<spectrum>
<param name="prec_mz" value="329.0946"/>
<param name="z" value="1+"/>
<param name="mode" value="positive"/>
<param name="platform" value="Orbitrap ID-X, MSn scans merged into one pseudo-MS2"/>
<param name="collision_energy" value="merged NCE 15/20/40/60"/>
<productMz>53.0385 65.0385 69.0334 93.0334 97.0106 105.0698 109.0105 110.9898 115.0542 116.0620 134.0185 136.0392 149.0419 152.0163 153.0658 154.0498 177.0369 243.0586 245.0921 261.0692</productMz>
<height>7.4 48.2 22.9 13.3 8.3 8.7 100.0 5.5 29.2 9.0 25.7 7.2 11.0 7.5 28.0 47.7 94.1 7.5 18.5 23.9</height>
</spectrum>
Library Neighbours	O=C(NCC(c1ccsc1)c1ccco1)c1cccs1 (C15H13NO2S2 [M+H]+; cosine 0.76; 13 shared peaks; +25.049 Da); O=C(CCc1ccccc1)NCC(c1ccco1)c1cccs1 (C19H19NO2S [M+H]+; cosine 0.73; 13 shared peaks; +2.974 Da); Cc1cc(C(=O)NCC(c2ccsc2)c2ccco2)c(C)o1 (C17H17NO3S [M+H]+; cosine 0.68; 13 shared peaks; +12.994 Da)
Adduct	[M+H]+
Neutral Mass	328.0882
Candidate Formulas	C12H23Cl2N2O2P (-0.3 ppm), C11H17N6O2PS (+0.6 ppm), C17H16N2O3S (-2.6 ppm), C17H19ClF2S (+2.8 ppm), C10H18F5O4P (+3.2 ppm); 44 CHNOPSFCl formulas within 5 ppm
Formula	C17H16N2O3S
Fragments	261.0692 C13H13N2O2S+, 245.0921 C13H13N2O3+, 177.0369 C10H9OS+, 153.0658 C7H9N2O2+, 134.0185 C8H6S+, 109.0105 C6H5S+, 69.0334 C4H5O+, 65.0385 C5H5+
Smiles	O=C(NCC(c1ccco1)c1cccs1)c1cc(C2CC2)on1
